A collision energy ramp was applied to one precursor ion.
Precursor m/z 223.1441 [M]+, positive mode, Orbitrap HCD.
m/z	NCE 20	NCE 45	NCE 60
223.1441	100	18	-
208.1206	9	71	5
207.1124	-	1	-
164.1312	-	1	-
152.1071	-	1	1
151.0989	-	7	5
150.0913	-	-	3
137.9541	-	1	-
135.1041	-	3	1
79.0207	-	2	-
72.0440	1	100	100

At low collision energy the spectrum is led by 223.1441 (C12H19N2O2+); at high energy, 72.0440 (C3H6NO+) takes over.
- Annotate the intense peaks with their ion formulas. 208.1206 C11H16N2O2+; 72.0440 C3H6NO+
- Molecular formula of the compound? C12H19N2O2+
- Chemical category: Benzenoids > Benzene and substituted derivatives > Phenoxy compounds
- Structure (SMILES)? [N+](C)(C)(C)c1cccc(OC(=O)N(C)C)c1
- Name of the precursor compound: Neostigmine
